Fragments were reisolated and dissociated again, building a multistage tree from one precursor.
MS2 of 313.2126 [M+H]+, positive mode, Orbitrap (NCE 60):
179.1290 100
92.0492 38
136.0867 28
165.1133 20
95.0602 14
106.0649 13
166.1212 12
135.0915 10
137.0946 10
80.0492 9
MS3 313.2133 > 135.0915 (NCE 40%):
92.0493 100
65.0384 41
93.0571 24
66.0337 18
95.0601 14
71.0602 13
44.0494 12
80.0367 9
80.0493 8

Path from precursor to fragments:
C17H25N6+ -(C9H14N4)-> C8H11N2+
Question: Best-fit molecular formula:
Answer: C17H24N6
Question: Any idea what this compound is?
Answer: N,N,4-trimethyl-6-{4-[(pyridin-4-yl)methyl]piperazin-1-yl}pyrimidin-2-amine
Question: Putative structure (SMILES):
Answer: Cc1cc(N2CCN(Cc3ccncc3)CC2)nc(N(C)C)n1
